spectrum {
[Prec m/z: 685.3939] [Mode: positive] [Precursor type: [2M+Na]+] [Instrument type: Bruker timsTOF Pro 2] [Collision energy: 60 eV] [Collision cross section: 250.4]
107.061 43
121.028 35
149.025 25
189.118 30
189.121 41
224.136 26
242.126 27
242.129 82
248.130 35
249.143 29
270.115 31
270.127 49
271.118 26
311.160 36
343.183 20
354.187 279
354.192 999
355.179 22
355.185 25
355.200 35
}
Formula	C17H25N5O2
Fragments	107.061 C6H7N2+
Smiles	CCCc1noc(CCC(=O)N2CCCC(n3cc(C)cn3)C2)n1
